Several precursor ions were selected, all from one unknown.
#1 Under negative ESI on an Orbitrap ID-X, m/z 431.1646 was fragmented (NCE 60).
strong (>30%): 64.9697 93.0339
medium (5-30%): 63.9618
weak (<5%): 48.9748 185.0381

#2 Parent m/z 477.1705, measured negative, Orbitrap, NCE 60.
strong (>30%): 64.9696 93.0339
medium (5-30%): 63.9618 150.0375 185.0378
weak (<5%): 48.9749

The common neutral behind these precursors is 432.1719 from 431.1646 as [M-H]-; 432.1723 from 477.1705 as [M+HCOO]-.
FORMULA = C22H28N2O5S
FRAGMENTS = from the [M+HCOO]- precursor, 93.0339 C6H5O-; 64.9696 HO2S-; 63.9618 O2S-; 48.9749 HOS-
SMILES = COc1ccc(CCS(=O)(=O)NCC2CCN(C(=O)Oc3ccccc3)CC2)cc1
